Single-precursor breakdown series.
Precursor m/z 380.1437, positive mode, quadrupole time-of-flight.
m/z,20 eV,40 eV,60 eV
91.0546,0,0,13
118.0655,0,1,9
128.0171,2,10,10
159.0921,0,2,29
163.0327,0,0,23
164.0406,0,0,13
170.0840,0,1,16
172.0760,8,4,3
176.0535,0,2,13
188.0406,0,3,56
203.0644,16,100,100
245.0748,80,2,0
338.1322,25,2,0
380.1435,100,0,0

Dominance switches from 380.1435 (C21H22N3O2S+) to 203.0644 (C11H11N2S+) across the collision energy range.
Q: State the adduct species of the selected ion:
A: [M+H]+
Q: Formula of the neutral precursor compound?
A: C21H21N3O2S
Q: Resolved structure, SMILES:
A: c1sc(N(C(C)=O)c2ccc(C)cc2)nc1CN1CCOc2ccccc21
